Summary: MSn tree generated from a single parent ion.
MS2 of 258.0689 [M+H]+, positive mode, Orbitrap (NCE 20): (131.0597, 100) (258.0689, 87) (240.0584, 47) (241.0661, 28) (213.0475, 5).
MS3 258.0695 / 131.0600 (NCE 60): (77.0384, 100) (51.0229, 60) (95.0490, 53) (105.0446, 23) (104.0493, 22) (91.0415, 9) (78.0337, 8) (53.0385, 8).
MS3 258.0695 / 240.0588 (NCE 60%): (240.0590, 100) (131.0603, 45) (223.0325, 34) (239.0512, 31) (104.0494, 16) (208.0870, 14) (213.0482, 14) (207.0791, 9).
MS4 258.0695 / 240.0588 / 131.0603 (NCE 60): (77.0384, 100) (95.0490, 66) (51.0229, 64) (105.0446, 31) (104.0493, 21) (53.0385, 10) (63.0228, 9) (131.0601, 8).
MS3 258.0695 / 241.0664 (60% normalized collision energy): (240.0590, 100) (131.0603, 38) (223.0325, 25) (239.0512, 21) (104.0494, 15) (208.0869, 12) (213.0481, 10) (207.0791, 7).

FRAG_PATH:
C13H12N3OS+, minus C5H5NOS gives C8H7N2+
C13H12N3OS+, minus H2O gives C13H10N3S+, minus C5H3NS gives C8H7N2+
C13H12N3OS+, minus HO gives C13H11N3S+
formula	C13H11N3OS
smiles	c1(CC(=NO)c2cccs2)nc2ccccc2[nH]1
